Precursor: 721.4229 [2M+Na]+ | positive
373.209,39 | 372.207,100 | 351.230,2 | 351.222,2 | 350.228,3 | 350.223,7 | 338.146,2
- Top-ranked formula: C19H28FN3O2
- MS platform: Bruker timsTOF Pro 2
- Energy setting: 40 eV
- Collision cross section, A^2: 258.1
